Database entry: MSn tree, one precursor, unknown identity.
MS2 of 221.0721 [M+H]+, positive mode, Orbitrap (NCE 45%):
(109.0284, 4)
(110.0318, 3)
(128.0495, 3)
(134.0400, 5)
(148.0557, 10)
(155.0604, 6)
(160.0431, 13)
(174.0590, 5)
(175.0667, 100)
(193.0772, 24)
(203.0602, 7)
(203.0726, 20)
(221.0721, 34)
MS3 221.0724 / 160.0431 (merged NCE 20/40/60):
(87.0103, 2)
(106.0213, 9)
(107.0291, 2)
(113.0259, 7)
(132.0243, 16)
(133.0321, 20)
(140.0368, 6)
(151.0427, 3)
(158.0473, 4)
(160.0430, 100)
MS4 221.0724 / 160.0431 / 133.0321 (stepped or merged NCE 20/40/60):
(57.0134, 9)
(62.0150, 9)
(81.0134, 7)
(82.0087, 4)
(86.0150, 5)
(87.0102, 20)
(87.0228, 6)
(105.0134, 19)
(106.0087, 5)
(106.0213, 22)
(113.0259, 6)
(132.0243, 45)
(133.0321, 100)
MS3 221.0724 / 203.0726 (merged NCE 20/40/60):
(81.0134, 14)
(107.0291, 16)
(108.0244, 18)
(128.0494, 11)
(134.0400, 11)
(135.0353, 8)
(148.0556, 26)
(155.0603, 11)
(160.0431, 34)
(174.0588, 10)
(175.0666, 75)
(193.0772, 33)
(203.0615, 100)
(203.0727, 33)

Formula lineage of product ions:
C11H10FN2O2+, minus C2H5O2 gives C9H5FN2+, minus CHN gives C8H4FN+
Give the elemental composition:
C11H9FN2O2
What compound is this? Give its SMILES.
Cc1nc2cc(F)cc(C(=O)O)c2nc1C
